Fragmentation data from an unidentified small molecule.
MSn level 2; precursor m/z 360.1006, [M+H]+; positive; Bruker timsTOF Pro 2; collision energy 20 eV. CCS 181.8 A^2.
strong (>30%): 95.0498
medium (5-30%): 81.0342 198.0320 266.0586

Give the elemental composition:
C19H18ClNO4
Molecular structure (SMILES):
Cc1ccc(CN(Cc2ccco2)C(=O)COc2ccccc2Cl)o1
